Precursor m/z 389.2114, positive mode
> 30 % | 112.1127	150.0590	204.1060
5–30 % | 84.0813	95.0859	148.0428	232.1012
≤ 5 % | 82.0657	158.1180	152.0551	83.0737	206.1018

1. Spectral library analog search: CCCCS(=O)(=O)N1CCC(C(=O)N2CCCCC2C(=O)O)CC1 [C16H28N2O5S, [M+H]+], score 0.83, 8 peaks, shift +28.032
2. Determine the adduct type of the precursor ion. [M+H]+
3. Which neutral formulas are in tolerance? C13H27F3N6O4 (-1.2 ppm), C18H32N2O5S (+2.4 ppm), C16H34FO7P (+3.9 ppm), C16H29FN6O2S (-4.0 ppm), C24H25FN4 (-5.7 ppm); 76 CHNOPSFCl formulas within 10 ppm
4. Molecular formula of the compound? C18H32N2O5S
5. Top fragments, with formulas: 204.1060 C9H18NO2S+; 150.0590 C5H12NO2S+; 112.1127 C7H14N+; 95.0859 C7H11+; 84.0813 C5H10N+
6. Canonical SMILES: CCCCS(=O)(=O)N1CCC(C(=O)NC2(C(=O)O)CCC(C)CC2)CC1
7. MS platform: Bruker timsTOF Pro 2
8. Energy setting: 40 eV
9. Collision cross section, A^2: 189.4
